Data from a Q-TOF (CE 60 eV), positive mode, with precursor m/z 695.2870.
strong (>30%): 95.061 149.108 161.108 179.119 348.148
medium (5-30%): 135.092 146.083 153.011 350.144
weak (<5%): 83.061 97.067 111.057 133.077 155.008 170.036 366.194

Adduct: [2M+H]+
Formula: C18H22ClN3O2
Fragments: 348.148 C18H23ClN3O2+, 179.119 C10H15N2O+, 161.108 C10H13N2+, 149.108 C9H13N2+, 95.061 C5H7N2+
Smiles: Cc1ccc(C(=O)NC(c2cnn(C)c2)C2(CO)CCC2)c(Cl)c1
